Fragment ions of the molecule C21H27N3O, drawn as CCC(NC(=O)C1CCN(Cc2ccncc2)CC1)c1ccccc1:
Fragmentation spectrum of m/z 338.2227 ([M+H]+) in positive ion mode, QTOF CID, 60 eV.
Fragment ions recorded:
strong (>30%): 91.055
medium (5-30%): 92.052 80.051
weak (<5%): 82.066 96.082 106.066 175.123 203.119
